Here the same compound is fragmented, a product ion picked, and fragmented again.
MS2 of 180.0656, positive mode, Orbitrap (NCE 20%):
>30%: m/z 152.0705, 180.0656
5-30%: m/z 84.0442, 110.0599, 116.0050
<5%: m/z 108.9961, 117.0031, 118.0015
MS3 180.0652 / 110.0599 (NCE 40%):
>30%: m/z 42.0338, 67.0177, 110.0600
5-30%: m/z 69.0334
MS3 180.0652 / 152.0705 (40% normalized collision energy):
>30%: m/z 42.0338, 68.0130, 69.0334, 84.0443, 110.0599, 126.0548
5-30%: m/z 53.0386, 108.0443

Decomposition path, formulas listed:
C9H10NO3+, minus C3H2O2 gives C6H8NO+
C9H10NO3+, minus CO gives C8H10NO2+
Which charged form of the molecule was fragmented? [M+H-H2O]+. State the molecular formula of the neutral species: C9H11NO4. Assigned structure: c1(O)cc(C)n(C(C)C(=O)O)c(=O)c1.
